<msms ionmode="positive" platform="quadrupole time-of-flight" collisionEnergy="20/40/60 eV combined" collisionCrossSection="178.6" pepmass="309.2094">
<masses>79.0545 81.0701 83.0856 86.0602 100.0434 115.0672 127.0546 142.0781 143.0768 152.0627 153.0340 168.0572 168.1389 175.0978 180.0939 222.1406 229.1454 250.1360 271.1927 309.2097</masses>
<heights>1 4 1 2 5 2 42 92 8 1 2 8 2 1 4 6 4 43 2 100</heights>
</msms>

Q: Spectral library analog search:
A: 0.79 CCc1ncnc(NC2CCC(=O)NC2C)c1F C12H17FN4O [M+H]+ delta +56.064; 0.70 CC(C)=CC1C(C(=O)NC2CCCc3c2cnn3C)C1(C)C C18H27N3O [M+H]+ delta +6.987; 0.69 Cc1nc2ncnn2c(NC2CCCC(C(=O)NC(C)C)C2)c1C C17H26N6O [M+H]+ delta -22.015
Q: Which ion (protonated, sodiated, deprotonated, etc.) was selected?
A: [M+H]+
Q: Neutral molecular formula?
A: C16H25FN4O
Q: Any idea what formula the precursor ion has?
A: C16H26FN4O+
Q: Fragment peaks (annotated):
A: 250.1360 C13H17FN3O+; 222.1406 C12H17FN3+; 142.0781 C6H9FN3+
Q: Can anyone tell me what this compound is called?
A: 3-[(6-ethyl-5-fluoropyrimidin-4-yl)amino]-N-(propan-2-yl)cyclohexane-1-carboxamide
Q: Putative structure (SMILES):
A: CCc1ncnc(NC2CCCC(C(=O)NC(C)C)C2)c1F
